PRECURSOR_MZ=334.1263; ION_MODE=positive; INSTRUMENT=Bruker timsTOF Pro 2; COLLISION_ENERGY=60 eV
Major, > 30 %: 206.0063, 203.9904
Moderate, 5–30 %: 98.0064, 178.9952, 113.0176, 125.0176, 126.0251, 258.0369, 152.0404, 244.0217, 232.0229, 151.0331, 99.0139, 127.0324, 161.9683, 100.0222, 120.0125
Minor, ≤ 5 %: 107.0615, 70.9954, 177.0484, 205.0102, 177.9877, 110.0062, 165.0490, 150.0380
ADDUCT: [M+H]+
PRECURSOR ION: C13H24N3O3S2+
FORMULA: C13H23N3O3S2
SMILES: Cc1nc(N2CCC(C(C)(C)C)C(O)C2)sc1S(N)(=O)=O
